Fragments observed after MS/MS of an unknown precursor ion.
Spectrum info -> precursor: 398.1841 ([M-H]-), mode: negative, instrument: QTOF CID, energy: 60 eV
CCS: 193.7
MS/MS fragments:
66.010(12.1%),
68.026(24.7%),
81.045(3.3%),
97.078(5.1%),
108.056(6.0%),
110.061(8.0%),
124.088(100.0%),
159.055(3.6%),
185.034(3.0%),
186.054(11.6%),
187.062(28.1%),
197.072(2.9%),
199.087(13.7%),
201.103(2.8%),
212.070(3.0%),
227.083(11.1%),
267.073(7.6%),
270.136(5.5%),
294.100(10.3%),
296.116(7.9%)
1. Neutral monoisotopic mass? 399.1907
2. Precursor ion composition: C20H24N5O4-
3. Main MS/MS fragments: 294.100 C15H12N5O2-, 227.083 C13H11N2O2-, 199.087 C12H11N2O-, 187.062 C9H7N4O-, 124.088 C6H10N3-, 110.061 C6H8NO-, 68.026 C2H2N3-, 66.010 C2N3-
4. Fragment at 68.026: C2H2N3-
5. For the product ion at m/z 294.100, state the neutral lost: C5H12O2
6. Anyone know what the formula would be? C20H25N5O4
7. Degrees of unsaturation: 11
8. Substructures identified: carboxylic acid; amide; benzene ring; piperidine
9. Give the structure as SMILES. CC(C)(C)n1cnc(C(=O)Nc2cccc(C(=O)N3CCCCC3C(=O)O)c2)n1
